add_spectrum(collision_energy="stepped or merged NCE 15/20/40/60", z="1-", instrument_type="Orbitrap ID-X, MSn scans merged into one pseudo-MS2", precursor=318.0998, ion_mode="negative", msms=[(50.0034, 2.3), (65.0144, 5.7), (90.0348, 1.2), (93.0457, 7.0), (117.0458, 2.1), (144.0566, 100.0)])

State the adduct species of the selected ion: [M-H]-. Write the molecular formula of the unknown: C17H13N5O2. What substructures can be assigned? urea, benzene ring, pyridine. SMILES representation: Cc1nc2ccc(NC(=O)Nc3ccnc4cccnc34)cc2o1.
